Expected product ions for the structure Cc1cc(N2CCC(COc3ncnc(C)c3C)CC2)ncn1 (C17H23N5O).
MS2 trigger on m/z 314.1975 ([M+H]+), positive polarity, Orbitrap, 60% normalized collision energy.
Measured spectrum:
strong (>30%): 122.0708 136.0865 190.1335
medium (5-30%): 69.0695 81.0695 110.0709 148.0865 162.1022
